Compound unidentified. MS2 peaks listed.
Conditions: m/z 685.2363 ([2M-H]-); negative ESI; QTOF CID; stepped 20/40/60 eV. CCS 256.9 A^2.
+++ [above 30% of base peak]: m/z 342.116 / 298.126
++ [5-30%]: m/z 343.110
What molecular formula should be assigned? C19H18FNO4
Structure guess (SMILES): Cc1cc(CNC(=O)C2(C(=O)O)CC2)ccc1Oc1ccc(F)cc1
